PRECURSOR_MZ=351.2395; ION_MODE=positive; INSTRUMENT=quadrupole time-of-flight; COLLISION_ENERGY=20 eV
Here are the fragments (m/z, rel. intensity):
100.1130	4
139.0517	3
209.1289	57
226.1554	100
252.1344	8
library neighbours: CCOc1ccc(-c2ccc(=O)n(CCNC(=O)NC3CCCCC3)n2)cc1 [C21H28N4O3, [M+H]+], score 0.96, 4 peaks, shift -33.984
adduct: [M+H]+
candidate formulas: C18H30N4O3 (+1.2 ppm), C16H35N2O4P (-3.5 ppm), C12H31N8O2P (+4.2 ppm), C18H30F4N2 (-6.5 ppm), C14H26N10O (+8.9 ppm); 19 CHNOPSFCl formulas within 10 ppm
formula: C18H30N4O3
smiles: CCC(CC)c1cc(C(=O)NCCNC(=O)NC2CCCCC2)on1
